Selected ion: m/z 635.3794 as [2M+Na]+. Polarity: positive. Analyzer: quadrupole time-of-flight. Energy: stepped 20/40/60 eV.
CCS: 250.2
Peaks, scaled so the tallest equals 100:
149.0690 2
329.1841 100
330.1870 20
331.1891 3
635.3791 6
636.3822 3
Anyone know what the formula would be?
C17H26N2O3
Peak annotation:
329.1841 C17H26N2NaO3+
Putative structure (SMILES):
NC(=O)N1CCCC1COC(=O)C1C2CC3CC(C2)CC1C3
